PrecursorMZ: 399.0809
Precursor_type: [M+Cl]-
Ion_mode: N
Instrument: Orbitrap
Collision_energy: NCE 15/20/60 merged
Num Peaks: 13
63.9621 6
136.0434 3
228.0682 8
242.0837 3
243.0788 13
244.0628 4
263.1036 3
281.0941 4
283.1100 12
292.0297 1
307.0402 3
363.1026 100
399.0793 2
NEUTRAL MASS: 364.1118
FORMULA: C15H17FN6O2S
CLASS: Pyridines and derivatives / Bipyridines and oligopyridines
SMILES: CC(C)(C)NS(=O)(=O)c1cncc(-c2cc(F)c3nc(N)nn3c2)c1
